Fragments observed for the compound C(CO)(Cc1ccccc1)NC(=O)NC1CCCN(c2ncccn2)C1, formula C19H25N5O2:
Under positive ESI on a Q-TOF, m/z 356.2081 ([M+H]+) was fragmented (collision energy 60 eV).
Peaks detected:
+++ [over 30%]:
134.0718, 162.1028, 108.0561
++ [5 to 30%]:
91.0549, 79.0297, 117.0705, 106.0405, 160.0870
+ [up to 5%]:
96.0558, 120.0561, 107.0618, 147.0798, 133.0638, 81.0460, 105.0703
CCS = 180.9
